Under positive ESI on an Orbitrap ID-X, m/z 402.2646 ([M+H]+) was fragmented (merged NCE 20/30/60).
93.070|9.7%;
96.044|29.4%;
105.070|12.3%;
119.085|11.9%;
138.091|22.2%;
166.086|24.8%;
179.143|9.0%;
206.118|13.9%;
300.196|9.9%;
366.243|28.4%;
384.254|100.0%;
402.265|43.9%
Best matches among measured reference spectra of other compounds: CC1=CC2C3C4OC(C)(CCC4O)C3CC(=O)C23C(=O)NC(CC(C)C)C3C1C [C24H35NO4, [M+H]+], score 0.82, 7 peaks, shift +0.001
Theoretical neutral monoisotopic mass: 401.2566
Which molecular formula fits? C24H35NO4
Assigned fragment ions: 384.254 C24H34NO3+, 366.243 C24H32NO2+, 96.044 C5H6NO+
What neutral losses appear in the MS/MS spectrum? H2O (water) to 384.254; H4O2 (two waters) to 366.243
Where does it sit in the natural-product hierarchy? Alkaloids / Pseudoalkaloids / Cytochalasan alkaloids
Which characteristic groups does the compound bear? lactam, ketone, alcohol
Putative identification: Aspochalasin D
Structure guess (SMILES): CC1=CC2C=C(C)C(C)C3C(CC(C)C)NC(=O)C23C(=O)C=CC(O)C(O)CC1
